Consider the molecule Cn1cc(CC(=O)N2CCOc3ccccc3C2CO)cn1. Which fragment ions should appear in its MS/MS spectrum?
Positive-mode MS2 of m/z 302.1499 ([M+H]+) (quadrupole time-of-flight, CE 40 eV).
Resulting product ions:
strong (>30%): 95.0610
medium (5-30%): 123.0562 162.0924 166.0984
weak (<5%): 91.0549 125.0716
